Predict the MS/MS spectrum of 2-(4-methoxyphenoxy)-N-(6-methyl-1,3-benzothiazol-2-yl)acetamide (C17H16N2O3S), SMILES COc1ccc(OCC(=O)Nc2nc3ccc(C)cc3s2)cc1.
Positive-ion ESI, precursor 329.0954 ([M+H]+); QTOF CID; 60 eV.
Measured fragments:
High (> 30 %) at m/z 165.045 / 164.041 [C8H8N2S+] / 163.033 [C8H7N2S+] / 150.038 [C8H8NS+] / 92.026 [C6H4O+] / 77.039 [C6H5+].
Mid (5–30 %) at m/z 191.029 [C9H7N2OS+] / 177.049 [C9H9N2S+] / 150.025 [C7H6N2S+] / 149.030 [C8H7NS+] / 148.022 [C8H6NS+] / 137.030 / 136.022 [C7H6NS+] / 131.061 / 123.027 / 121.011 / 107.050 [C7H7O+] / 105.057 [C7H7N+] / 104.050 [C7H6N+] / 79.054 [C6H7+].
CCS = 181.4
